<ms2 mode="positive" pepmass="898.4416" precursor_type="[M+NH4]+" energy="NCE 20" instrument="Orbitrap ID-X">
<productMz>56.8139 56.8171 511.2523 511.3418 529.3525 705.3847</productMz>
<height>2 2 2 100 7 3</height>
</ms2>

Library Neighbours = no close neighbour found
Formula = C44H64O18
Fragments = 529.3525 C32H49O6+, 511.3418 C32H47O5+
Rdbe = 13
Class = Prenol lipids / Terpene glycosides
Name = 22-Acetoxyglycyrrhizin
Smiles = CC(=O)OC1CC(C)(C(=O)O)CC2C3=CC(=O)C4C5(C)CCC(OC6OC(C(=O)O)C(O)C(O)C6OC6OC(C(=O)O)C(O)C(O)C6O)C(C)(C)C5CCC4(C)C3(C)CCC12C
Main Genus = Glycyrrhiza
